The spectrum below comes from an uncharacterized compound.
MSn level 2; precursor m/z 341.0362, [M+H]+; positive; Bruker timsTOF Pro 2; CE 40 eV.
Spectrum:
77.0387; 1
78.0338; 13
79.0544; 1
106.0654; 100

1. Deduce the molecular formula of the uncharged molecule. C14H13ClN2O4S
2. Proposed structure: CC(NS(=O)(=O)c1cc(C(=O)O)ccc1Cl)c1ccccn1
